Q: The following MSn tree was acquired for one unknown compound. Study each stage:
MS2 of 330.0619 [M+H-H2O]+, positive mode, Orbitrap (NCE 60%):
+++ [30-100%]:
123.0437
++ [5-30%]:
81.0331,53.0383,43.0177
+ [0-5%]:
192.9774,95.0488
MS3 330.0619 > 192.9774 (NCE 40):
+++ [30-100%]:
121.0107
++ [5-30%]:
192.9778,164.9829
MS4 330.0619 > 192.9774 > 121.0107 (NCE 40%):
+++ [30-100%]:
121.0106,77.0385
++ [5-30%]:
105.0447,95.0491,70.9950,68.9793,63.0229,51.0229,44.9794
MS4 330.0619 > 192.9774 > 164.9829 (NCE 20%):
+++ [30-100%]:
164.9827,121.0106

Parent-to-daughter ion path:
C17H16NO2S2+ -(C8H11NO)-> C9H5OS2+ -(CO)-> C8H5S2+
Formula: C17H17NO3S2
Smiles: Cc1cc(C(=O)NCC(O)c2ccc(-c3cccs3)s2)c(C)o1
